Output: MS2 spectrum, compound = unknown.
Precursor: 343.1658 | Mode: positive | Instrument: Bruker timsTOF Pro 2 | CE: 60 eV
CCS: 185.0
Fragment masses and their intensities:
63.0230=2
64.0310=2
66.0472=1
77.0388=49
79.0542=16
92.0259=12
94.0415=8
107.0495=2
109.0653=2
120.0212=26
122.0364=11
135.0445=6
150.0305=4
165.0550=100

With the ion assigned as [M+H]+, the free molecule has mass 343.1658 - 1.0073 = 342.1585.
Of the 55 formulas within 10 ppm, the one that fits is C19H22N2O4 (+1.7 ppm, RDBE 10).
MS2 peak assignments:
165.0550 C9H9O3+, loss of C10H14N2O
122.0364 C7H6O2+, loss of C12H17N2O2
120.0212 C7H4O2+, loss of C12H19N2O2
94.0415 C6H6O+, loss of C13H17N2O3
92.0259 C6H4O+, loss of C13H19N2O3
79.0542 C6H7+, loss of C13H16N2O4
77.0388 C6H5+, loss of C13H18N2O4; phenyl
Explained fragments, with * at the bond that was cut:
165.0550 *Cc1cc(OC)c2c(c1)OCO2
122.0364 *c1cc(*)c2c(c1)OCO2
120.0212 *c1cc(*)c2c(c1)OCO2
Verdict: c1(C2OCCCC2NCc2cc(OC)c3c(c2)OCO3)ccncc1 (formula C19H22N2O4).
